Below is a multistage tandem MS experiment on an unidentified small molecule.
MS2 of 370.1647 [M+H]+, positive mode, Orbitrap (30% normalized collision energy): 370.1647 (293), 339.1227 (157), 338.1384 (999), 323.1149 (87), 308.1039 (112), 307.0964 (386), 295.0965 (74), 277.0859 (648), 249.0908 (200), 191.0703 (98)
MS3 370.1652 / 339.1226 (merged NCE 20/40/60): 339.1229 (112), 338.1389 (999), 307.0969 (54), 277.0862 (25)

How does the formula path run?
C21H24NO5+, minus CH5N gives C20H19O5+
Question: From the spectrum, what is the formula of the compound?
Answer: C21H23NO5
Question: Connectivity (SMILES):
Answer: COc1cc2c(cc1O)C1(OC)Cc3ccc4c(c3C1N(C)CC2)OCO4
Question: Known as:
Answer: Fumaritridine
